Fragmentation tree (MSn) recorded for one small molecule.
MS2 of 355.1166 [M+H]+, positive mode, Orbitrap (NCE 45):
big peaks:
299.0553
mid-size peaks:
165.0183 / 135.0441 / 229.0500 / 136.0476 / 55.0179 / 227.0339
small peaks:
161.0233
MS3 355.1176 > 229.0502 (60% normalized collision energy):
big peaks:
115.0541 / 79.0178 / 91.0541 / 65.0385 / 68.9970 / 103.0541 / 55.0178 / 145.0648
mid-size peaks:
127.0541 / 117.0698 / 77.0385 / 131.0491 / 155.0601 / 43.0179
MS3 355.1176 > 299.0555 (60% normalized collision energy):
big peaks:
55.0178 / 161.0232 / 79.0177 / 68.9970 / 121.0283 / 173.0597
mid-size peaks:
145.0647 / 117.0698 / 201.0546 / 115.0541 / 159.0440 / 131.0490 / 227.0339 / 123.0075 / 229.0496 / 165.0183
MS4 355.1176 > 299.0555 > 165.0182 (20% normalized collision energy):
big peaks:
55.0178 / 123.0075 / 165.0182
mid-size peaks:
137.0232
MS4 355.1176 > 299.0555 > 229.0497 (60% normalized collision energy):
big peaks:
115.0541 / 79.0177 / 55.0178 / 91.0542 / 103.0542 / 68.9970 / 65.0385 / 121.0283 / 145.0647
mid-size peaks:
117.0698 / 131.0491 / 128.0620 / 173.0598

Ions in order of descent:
C20H19O6+ -(C7H10O2)-> C13H9O4+
C20H19O6+ -(C4H8)-> C16H11O6+ -(C3H2O2)-> C13H9O4+
FORMULA	C20H18O6
NP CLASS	Shikimates and Phenylpropanoids > Isoflavonoids
NAME	2,3-Dehydrokievitone
SMILES	CC(C)=CCc1c(O)cc(O)c2c(=O)c(-c3ccc(O)cc3O)coc12
REPORTED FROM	Phaseolus vulgaris, Lupinus luteus, Phaseolus lunatus, Glycyrrhiza inflata and others
